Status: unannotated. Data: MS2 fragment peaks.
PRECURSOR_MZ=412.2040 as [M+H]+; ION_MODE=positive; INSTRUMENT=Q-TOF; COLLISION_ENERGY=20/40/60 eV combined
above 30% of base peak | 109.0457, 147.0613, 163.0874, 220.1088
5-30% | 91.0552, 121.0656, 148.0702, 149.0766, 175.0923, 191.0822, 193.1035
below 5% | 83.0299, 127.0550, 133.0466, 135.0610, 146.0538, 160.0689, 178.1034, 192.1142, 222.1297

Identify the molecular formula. C23H26FN3O3
Enter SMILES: O(C)c1cc(-c2noc(CNC3(Cc4ccc(F)cc4)CCOCC3)n2)ccc1C
